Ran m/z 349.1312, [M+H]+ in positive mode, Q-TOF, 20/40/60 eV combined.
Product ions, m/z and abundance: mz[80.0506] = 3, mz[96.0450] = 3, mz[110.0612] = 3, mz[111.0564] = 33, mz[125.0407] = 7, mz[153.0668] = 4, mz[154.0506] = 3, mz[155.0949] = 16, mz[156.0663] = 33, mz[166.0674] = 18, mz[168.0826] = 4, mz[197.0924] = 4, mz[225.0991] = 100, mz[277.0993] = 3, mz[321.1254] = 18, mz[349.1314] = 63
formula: C16H17FN4O4
name: (3S,4R)-4-[4-(9-fluoro-2,3,4,5-tetrahydro-1,4-benzoxazepine-4-carbonyl)-1H-1,2,3-triazol-1-yl]oxolan-3-ol
smiles: O=C(c1cn(C2COCC2O)nn1)N1CCOc2c(F)cccc2C1
